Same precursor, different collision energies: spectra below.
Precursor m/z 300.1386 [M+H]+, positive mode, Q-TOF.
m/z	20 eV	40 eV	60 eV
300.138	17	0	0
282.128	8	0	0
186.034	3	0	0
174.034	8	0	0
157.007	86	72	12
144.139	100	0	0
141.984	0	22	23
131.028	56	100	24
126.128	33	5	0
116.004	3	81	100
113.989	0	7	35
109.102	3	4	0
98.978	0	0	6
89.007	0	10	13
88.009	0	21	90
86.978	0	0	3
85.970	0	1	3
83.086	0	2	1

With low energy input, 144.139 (C8H18NO+) is the prominent product ion; with high energy input, 116.004 (C3H4N2OS+) is.
Which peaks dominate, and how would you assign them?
157.007 C5H5N2O2S+, 144.139 C8H18NO+, 141.984 C4H2N2O2S+, 131.028 C4H7N2OS+, 126.128 C8H16N+, 116.004 C3H4N2OS+, 113.989 C3H2N2OS+, 88.009 C2H4N2S+
Deduce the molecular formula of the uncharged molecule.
C13H21N3O3S
What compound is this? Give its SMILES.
C1CCC(C(O)CNC(=O)Nc2ncc(OC)s2)CC1
